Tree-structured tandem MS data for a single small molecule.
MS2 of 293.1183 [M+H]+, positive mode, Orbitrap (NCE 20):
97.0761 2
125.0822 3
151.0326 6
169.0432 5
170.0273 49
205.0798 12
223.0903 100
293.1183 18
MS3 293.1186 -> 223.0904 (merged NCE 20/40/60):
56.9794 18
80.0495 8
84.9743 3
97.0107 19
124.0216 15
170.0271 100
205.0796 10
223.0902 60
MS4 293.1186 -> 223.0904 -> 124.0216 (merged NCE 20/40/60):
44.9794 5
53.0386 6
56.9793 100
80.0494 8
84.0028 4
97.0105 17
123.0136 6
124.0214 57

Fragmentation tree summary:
C12H17N6OS+ -(CH2N4)-> C11H15N2OS+ -(C5H9NO)-> C6H6NS+
Elemental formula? C12H16N6OS. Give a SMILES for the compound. CC(C)C(NC(=O)c1csc(C2CC2)n1)c1nn[nH]n1.
